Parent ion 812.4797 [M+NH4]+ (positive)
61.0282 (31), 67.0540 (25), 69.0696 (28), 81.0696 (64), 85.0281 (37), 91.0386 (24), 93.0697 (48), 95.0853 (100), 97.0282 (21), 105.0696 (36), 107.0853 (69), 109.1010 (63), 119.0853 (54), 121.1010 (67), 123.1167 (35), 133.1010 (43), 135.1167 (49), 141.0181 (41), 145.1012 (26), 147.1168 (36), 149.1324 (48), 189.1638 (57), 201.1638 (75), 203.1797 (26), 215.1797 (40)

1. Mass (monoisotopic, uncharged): 794.4453
2. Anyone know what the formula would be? C42H66O14
3. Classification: Lipids and lipid-like molecules > Prenol lipids > Terpene glycosides
4. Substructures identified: carboxylic acid; alcohol; glycoside
5. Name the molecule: Calenduloside G
6. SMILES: CC1(C)CCC2(C(=O)O)CCC3(C)C(=CCC4C5(C)CCC(OC6OC(C(=O)O)C(O)C(OC7OC(CO)C(O)C(O)C7O)C6O)C(C)(C)C5CCC43C)C2C1
7. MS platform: Orbitrap ID-X
8. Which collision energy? NCE 60%
